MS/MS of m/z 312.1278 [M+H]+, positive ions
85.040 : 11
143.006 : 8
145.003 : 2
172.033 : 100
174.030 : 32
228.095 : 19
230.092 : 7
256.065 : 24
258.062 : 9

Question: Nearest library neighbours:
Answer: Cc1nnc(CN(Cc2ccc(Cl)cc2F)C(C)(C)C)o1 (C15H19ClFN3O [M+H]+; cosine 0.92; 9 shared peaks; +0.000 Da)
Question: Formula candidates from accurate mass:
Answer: C15H19ClFN3O (+1.5 ppm), C15H21NO4S (+4.5 ppm), C18H18ClN3 (+5.1 ppm), C10H19F2N5O2S (-7.2 ppm); 35 CHNOPSFCl formulas within 10 ppm
Question: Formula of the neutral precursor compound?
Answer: C15H19ClFN3O
Question: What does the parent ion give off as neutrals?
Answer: C4H8 (butene) to 256.065
Question: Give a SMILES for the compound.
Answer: Cc1nnc(CN(Cc2cc(F)ccc2Cl)C(C)(C)C)o1
Question: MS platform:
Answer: Bruker timsTOF Pro 2
Question: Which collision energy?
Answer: 20 eV
Question: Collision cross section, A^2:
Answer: 164.0
